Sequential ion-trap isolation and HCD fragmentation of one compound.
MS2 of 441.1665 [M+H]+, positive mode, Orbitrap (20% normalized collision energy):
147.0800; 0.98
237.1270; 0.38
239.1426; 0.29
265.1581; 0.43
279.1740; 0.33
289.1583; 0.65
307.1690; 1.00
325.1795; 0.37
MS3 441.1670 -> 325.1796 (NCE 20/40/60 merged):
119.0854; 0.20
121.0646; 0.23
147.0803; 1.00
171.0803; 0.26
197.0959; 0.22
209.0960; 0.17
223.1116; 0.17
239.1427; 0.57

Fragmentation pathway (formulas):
C21H30O8P+ -(H5O5P)-> C21H25O3+
What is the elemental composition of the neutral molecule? C21H29O8P
Molecule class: Lipids and lipid-like molecules > Steroids and steroid derivatives > Pregnane steroids
Name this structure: Prednisolone phosphate
2D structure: CC12C=CC(=O)C=C1CCC1C2C(O)CC2(C)C1CCC2(O)C(=O)COP(=O)(O)O
